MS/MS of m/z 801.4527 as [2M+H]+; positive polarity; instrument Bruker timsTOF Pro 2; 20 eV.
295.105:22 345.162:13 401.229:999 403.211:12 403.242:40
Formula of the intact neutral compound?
C20H28N6O3
Determine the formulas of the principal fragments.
401.229 C20H29N6O3+
DBE:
10
